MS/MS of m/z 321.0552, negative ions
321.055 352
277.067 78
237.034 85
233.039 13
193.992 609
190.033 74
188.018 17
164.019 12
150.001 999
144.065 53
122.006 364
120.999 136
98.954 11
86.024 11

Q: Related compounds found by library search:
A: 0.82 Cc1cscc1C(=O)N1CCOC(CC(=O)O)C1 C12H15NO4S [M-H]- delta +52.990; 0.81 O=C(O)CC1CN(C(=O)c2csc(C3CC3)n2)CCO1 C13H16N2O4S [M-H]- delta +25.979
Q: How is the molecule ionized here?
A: [M-H]-
Q: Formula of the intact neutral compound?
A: C14H14N2O5S
Q: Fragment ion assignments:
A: 277.067 C13H13N2O3S-, 237.034 C10H9N2O3S-, 150.001 C7H4NOS-, 144.065 C6H10NO3-, 122.006 C6H4NS-, 120.999 C6H3NS-
Q: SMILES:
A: OC(=O)CC1CN(C(=O)c2ncoc2-c2cccs2)CCO1
Q: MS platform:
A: Bruker timsTOF Pro 2
Q: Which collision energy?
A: stepped 20/40/60 eV
Q: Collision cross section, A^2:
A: 179.1
